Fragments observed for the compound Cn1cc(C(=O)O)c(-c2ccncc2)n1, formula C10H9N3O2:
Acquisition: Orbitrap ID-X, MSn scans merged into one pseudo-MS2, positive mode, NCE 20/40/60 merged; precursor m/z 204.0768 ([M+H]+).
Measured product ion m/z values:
(51.0229, 30)
(63.0229, 22)
(77.0385, 19)
(89.0384, 41)
(90.0463, 25)
(103.0541, 30)
(105.0446, 64)
(117.0572, 67)
(130.0651, 99)
(160.0869, 66)
(186.0661, 47)
(204.0767, 100)
